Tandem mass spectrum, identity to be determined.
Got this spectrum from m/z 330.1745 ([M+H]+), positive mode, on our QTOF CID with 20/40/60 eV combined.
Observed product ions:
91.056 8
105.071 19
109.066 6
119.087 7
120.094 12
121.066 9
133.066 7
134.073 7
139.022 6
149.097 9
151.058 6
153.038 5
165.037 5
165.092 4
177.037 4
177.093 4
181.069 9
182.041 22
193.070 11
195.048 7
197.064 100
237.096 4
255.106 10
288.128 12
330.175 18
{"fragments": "197.064 C10H13O2S+, 182.041 C9H10O2S+, 120.094 C9H12+", "formula": "C16H27NO4S", "groups": "alcohol; sulfonamide; benzene ring", "smiles": "CCCOc1cc(C)c(C(C)C)cc1S(=O)(=O)NCCCO"}
